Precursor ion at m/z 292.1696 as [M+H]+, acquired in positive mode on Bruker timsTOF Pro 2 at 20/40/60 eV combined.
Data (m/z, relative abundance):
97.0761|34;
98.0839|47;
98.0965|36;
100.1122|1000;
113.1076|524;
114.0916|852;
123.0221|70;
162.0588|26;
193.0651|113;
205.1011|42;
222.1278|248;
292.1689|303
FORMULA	C12H25N3O3S
SMILES	CC(C)C(=O)NCCNS(=O)(=O)N1CCCCCC1
